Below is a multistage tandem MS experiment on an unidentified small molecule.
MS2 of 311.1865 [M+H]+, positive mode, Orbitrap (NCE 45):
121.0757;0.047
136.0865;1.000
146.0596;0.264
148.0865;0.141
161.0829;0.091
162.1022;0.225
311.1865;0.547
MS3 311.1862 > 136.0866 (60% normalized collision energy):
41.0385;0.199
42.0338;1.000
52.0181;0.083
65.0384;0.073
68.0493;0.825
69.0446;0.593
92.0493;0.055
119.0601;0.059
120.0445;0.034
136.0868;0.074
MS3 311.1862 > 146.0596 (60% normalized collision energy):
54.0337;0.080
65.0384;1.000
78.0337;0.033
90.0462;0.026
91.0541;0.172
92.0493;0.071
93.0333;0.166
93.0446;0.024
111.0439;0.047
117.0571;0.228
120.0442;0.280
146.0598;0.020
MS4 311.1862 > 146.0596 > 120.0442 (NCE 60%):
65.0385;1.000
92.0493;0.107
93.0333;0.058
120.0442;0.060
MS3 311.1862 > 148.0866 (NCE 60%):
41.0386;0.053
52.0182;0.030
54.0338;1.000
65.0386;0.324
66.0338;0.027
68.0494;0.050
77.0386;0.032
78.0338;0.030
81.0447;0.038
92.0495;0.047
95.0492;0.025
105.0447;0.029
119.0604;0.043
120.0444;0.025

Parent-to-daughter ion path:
C18H23N4O+ -(C11H13NO)-> C7H10N3+
C18H23N4O+ -(C9H15N3)-> C9H8NO+ -(C2H2)-> C7H6NO+
C18H23N4O+ -(C10H13NO)-> C8H10N3+
Which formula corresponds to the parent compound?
C18H22N4O
Annotation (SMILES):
c1cccc(OC)c1N1CCN(c2ccnc(C3CC3)n2)CC1
